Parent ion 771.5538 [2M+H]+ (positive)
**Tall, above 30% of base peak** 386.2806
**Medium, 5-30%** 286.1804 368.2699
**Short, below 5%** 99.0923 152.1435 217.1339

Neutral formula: C23H35N3O2
Parent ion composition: C46H71N6O4+
What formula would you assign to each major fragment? 386.2806 C23H36N3O2+; 368.2699 C23H34N3O+; 286.1804 C18H24NO2+
RDBE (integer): 8
Annotated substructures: amide, tertiary amine, benzene ring, piperazine, morpholine
Inferred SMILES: CN1CCN(Cc2ccc(C(=O)N3CC(C)(C)OC4(CCCC4)C3)cc2)CC1
MS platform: Bruker timsTOF Pro 2
Which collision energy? 20/40/60 eV combined
Collision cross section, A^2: 287.2
